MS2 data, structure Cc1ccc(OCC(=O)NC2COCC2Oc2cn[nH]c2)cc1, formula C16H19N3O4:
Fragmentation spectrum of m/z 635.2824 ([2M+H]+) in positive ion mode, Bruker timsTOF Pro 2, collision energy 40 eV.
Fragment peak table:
strong: [318.1442 [C16H20N3O4+]]
medium: [121.0641 [C8H9O+] / 135.0567 [C7H7N2O+] / 138.0675 [C6H8N3O+] / 166.0845 [C9H12NO2+]]
weak: [121.0409 [C6H5N2O+]]
CCS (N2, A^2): 243.2
